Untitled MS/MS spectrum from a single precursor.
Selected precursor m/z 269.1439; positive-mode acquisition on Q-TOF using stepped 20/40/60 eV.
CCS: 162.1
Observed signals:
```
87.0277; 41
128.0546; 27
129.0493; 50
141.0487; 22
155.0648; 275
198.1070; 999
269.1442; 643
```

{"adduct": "[M+H]+", "neutral_mass": "268.1358", "fragments": "198.1070 C9H16N3S+; 155.0648 C7H11N2S+; 129.0493 C5H9N2S+", "formula": "C12H20N4OS", "rdbe": "5", "smiles": "Cc1nc(N2CCN(C(=O)C(C)N)CC2)sc1C"}
